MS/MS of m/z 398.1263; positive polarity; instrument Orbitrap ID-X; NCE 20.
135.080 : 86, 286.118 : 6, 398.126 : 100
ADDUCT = [M+H]+
CANDIDATE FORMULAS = C21H20ClN3O3 (-0.7 ppm), C16H21Cl2N7O (+1.4 ppm), C19H24FNO3S2 (+2.2 ppm), C14H20ClN9OS (-2.5 ppm), C11H21Cl2F4N7 (+4.7 ppm); 74 CHNOPSFCl formulas within 5 ppm
FORMULA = C21H20ClN3O3
FRAGMENTS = 286.118 C15H16N3O3+, 135.080 C9H11O+
SMILES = COc1ccc(CCN2CC3=C(C2=O)C(c2ccccc2Cl)NC(=O)N3)cc1
